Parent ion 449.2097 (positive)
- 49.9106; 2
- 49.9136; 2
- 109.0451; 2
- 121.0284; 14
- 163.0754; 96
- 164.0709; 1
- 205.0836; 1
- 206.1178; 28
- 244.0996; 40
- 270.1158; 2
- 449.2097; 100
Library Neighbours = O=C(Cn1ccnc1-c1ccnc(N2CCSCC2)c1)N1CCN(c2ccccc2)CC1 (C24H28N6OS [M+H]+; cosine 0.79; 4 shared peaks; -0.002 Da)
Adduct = [M+H]+
Formula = C24H25FN6O2
Fragments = 244.0996 C12H11FN5+; 206.1178 C12H16NO2+; 163.0754 C10H11O2+; 121.0284 C7H5O2+
Smiles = n1cnc2c(cnn2CCNC(=O)c2ccc(OC(C)C)cc2)c1NCc1ccc(F)cc1
Instrument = Orbitrap ID-X
Collision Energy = 20% (normalized)
